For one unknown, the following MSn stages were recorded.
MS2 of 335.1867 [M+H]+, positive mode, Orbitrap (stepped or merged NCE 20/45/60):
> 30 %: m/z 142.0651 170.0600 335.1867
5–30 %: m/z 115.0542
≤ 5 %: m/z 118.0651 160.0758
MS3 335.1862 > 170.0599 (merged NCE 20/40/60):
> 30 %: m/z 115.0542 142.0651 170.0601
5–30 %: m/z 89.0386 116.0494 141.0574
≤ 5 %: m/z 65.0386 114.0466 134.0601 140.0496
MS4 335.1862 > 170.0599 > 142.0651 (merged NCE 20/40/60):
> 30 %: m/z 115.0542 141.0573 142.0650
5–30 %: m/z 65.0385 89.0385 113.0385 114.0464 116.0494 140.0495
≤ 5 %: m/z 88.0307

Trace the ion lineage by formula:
C20H23N4O+ -(C9H15N3)-> C11H8NO+ -(CO)-> C10H8N+
Formula	C20H22N4O
Smiles	Cn1cncc1C1CCN(C(=O)c2ccc(-n3cccc3)cc2)CC1
